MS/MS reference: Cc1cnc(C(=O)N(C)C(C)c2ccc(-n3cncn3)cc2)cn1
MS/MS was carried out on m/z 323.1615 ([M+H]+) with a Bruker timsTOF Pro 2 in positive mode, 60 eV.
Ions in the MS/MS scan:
strong (>30%): 172.087 [C10H10N3+] 145.077 131.061
medium (5-30%): 187.098 [C10H11N4+] 160.088 [C9H10N3+] 145.064 [C10H9O+] 128.050 119.061 118.065 117.058 104.062 [C8H8+] 103.054 [C8H7+] 95.061 [C5H7N2+] 93.045 [C5H5N2+] 91.054 [C7H7+] 77.038 [C6H5+]
CCS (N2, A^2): 191.4
